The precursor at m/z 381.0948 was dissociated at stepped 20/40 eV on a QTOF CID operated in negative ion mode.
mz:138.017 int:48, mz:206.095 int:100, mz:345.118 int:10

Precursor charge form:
[M+Cl]-
State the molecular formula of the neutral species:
C17H16F2N4O2
Assign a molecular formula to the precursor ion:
C17H16ClF2N4O2-
Which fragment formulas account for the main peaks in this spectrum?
345.118 C17H15F2N4O2-; 206.095 C10H12N3O2-; 138.017 C7H2F2N-
Neutral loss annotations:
ClH (hydrogen chloride) to 345.118
Groups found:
amide, nitrile, benzene ring, pyrazole, aryl fluoride
SMILES:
N#Cc1cc(F)c(C(=O)NCC2CCCOC2c2ccn[nH]2)c(F)c1
